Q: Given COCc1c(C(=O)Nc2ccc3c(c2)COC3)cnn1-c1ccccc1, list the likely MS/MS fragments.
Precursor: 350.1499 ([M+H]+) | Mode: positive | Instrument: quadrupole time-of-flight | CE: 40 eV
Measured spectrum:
146.0605|0.150 (C9H8NO+);155.0609|0.093 (C10H7N2+);171.0566|0.088 (C10H7N2O+);183.0556|0.884 (C11H7N2O+)
243.0917|0.087;259.1114|0.090;260.1198|0.111 (C17H14N3+);288.1141|1.000 (C18H14N3O+)
Ion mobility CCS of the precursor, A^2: 274.4
